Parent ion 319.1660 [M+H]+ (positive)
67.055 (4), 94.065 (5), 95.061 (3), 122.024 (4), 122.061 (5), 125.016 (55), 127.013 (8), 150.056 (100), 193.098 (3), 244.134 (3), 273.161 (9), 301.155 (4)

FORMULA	C17H22N2O4
PRECURSOR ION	C17H23N2O4+
SMILES	O=C(O)C1CC2CCC1CN(C(=O)c1coc(C3CCC3)n1)C2
INSTRUMENT	Bruker timsTOF Pro 2
COLLISION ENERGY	40 eV
CCS	173.9
